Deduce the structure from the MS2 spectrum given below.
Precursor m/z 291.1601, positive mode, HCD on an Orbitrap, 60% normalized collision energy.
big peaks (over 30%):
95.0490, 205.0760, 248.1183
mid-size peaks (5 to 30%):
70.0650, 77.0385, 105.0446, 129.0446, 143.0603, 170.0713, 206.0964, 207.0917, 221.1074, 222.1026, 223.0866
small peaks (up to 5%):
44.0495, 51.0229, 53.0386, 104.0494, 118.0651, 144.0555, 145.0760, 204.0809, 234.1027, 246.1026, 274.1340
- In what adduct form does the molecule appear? [M+H]+
- What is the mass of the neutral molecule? 290.1531
- Deduce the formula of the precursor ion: C18H19N4+
- Identify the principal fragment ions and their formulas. 248.1183 C16H14N3+, 222.1026 C14H12N3+, 207.0917 C14H11N2+, 205.0760 C14H9N2+, 170.0713 C10H8N3+, 129.0446 C8H5N2+, 77.0385 C6H5+, 70.0650 C4H8N+
- State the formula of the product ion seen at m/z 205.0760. C14H9N2+
- Lost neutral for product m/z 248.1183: C2H5N
- Are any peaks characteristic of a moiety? 77.0385 = phenyl
- Anyone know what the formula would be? C18H18N4
- Count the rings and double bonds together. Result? 12
- Which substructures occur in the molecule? secondary amine, benzene ring, piperazine, pyrimidine
- 2D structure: c1ccc(-c2nc(N3CCNCC3)nc3ccccc23)cc1
- State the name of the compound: 4-phenyl-2-(piperazin-1-yl)quinazoline
